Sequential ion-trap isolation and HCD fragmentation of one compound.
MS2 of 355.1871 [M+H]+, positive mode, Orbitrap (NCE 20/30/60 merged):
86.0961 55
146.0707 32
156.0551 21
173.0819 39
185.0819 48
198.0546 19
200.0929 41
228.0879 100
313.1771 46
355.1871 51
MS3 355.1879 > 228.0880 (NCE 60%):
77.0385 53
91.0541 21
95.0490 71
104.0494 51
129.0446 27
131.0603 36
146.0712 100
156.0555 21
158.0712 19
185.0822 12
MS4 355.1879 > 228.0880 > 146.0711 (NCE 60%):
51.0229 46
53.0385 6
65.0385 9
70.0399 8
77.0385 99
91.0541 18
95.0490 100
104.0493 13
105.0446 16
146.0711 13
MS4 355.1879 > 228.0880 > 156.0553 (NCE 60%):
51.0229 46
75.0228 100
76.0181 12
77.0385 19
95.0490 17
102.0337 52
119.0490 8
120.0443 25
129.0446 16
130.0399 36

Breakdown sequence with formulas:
C18H23N6O2+ -(C7H13NO)-> C11H10N5O+ -(C3H2N2O)-> C8H8N3+
C18H23N6O2+ -(C7H13NO)-> C11H10N5O+ -(C2H4N2O)-> C9H6N3+
{"formula": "C18H22N6O2", "smiles": "CC(=O)NC(CC(C)C)c1nc(Cc2nncn2-c2ccccc2)no1"}
